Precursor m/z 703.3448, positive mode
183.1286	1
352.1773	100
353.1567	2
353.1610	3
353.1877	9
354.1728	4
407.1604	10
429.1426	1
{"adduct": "[2M+H]+", "neutral_mass": "351.1695", "formula": "C19H21N5O2", "fragments": "352.1773 C19H22N5O2+", "instrument": "Bruker timsTOF Pro 2", "collision_energy": "20 eV", "ccs": "266.2"}
